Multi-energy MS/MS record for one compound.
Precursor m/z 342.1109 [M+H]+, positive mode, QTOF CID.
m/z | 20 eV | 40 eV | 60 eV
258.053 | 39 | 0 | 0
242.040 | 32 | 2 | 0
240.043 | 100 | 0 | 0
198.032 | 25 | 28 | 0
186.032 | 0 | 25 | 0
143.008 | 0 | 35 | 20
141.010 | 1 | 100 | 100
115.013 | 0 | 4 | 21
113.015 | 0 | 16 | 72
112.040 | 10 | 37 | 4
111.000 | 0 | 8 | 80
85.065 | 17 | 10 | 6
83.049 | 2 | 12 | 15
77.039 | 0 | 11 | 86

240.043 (C11H11ClNO3+) rules the low-energy spectrum, and 141.010 (C7H6ClO+) rules the high-energy one.
{"fragments": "258.053 C11H13ClNO4+, 240.043 C11H11ClNO3+, 198.032 C9H9ClNO2+, 186.032 C8H9ClNO2+, 141.010 C7H6ClO+, 113.015 C6H6Cl+, 112.040 C5H6NO2+, 111.000 C6H4Cl+", "formula": "C16H20ClNO5", "smiles": "O=C(O)CCN(C(=O)COc1ccccc1Cl)C1CCOCC1"}
